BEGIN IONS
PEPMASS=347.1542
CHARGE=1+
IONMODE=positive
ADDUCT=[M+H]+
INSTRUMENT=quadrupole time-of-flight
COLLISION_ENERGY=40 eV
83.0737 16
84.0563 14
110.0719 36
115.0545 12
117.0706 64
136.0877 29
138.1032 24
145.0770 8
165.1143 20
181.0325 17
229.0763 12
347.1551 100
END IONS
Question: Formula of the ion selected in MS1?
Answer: C17H23N4O2S+
Question: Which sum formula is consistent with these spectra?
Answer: C17H22N4O2S
Question: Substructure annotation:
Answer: sulfonamide, benzene ring, piperidine
Question: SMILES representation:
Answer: Cn1cnnc1C1CCCN(S(=O)(=O)c2ccc3c(c2)CCC3)C1
Question: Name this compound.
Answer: 1-(2,3-dihydro-1H-indene-5-sulfonyl)-3-(4-methyl-4H-1,2,4-triazol-3-yl)piperidine
